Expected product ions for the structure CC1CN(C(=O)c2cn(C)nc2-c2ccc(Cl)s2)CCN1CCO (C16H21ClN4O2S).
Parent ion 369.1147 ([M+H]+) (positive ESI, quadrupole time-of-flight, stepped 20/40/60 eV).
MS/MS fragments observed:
127.1239 3 C7H15N2+
155.9678 4
183.9622 3
189.0127 10
190.0197 6
196.9941 5 C8H6ClN2S+
224.9891 100 C9H6ClN2OS+
369.1149 34 C16H22ClN4O2S+
